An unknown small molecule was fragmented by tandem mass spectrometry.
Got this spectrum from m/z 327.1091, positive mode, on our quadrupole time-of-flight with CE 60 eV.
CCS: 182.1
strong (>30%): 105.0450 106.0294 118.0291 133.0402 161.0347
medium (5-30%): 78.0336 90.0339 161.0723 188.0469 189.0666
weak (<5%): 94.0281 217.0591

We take [M+H]+, so the intact neutral weighs 327.1091 - 1.0073 = 326.1018 Da.
Considering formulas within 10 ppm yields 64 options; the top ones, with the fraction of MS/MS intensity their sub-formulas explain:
C16H14N4O4 +1.0 ppm, 99%
C13H15FN4O5 -2.5 ppm, 100%
C10H15N8O3P +4.1 ppm, 100%
Equal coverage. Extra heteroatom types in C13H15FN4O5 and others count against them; C16H14N4O4 stands (+1.0 ppm, RDBE 12).
The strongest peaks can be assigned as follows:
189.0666 C10H9N2O2+, loss of C6H6N2O2
188.0469 C9H6N3O2+, loss of C7H9NO2
161.0723 C9H9N2O+, loss of C7H6N2O3
161.0347 C8H5N2O2+, loss of C8H10N2O2
133.0402 C7H5N2O+, loss of C9H10N2O3
106.0294 C6H4NO+, loss of C10H11N3O3
105.0450 C6H5N2+, loss of C10H10N2O4
78.0336 C5H4N+, loss of C11H11N3O4
Solution: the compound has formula C16H14N4O4 and SMILES CCn1c(=O)[nH]c2cc(C(=O)Nc3cccnc3O)ccc2c1=O.
